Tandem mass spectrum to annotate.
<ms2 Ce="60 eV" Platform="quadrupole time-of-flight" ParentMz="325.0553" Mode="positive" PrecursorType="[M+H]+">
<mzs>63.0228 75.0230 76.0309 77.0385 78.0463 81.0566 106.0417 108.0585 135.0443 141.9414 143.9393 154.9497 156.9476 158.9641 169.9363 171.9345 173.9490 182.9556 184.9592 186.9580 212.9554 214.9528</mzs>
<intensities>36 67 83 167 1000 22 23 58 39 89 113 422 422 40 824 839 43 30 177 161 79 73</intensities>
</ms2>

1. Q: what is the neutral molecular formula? C14H17BrN2O2
2. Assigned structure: COc1ccc(Br)c(C(=O)NCC(C)(C)CC#N)c1
